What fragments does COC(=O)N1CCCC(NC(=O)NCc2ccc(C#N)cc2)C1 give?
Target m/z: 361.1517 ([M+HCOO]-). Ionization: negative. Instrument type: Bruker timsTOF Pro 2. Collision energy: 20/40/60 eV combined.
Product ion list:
315.147	100	C16H19N4O3-
157.041	45	C9H5N2O-
102.035	32	C7H4N-
283.120	11	C15H15N4O2-
125.072	7	C6H9N2O-
Ion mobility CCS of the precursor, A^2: 192.3
